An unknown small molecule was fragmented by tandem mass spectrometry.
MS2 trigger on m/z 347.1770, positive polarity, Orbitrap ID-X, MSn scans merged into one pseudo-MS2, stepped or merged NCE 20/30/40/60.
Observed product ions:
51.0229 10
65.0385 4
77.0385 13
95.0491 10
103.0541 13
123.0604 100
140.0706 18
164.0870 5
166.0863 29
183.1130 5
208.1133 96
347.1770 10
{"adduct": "[M+H]+", "formula": "C19H23FN2O3", "smiles": "c1(F)ccc(CCC(=O)NCCn2c(C)cc(OC)cc2=O)cc1C"}
